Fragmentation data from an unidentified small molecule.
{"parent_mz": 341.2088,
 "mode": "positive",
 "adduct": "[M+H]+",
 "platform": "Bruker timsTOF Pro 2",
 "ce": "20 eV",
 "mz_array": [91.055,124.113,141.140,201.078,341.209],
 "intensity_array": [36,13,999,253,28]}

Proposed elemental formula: C18H24N6O
What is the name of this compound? N-(1-benzyl-1H-1,2,3-triazol-4-yl)-3-methyl-octahydropyrrolo[1,2-a]pyrazine-2-carboxamide
Translate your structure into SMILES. C1CCC2CN(C(=O)Nc3cn(Cc4ccccc4)nn3)C(C)CN12
